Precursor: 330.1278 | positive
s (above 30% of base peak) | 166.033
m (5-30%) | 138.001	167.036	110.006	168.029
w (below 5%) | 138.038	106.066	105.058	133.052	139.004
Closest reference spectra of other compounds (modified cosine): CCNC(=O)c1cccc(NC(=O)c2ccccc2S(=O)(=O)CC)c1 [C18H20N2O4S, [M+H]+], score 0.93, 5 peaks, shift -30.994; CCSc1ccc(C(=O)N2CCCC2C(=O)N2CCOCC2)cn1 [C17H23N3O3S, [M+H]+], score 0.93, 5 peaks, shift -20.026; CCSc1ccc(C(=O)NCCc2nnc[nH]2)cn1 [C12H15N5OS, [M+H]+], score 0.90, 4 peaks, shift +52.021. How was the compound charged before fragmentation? [M+H]+. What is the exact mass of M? 329.1198. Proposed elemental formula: C17H19N3O2S. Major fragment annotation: 166.033 C8H8NOS+, 138.001 C6H4NOS+, 110.006 C5H4NS+. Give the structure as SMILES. CCSc1ccc(C(=O)Nc2ccc(CNC(C)=O)cc2)cn1. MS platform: Bruker timsTOF Pro 2. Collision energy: 40 eV. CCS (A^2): 173.2.
